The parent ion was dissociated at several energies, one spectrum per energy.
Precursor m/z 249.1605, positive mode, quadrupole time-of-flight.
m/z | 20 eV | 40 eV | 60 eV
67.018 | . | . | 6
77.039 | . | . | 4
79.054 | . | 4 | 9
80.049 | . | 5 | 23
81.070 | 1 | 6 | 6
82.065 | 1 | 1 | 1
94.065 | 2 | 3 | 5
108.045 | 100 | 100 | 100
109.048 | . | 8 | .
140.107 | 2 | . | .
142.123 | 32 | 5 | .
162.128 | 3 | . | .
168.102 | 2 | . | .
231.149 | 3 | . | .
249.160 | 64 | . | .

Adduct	[M+H]+
Fragments	142.123 C8H16NO+; 108.045 C6H6NO+; 80.049 C5H6N+
Formula	C14H20N2O2
Smiles	c1cc(C(=O)N2CCOC3(CCCC3)C2)c(C)[nH]1
Name	9-(2-methyl-1H-pyrrole-3-carbonyl)-6-oxa-9-azaspiro[4.5]decane
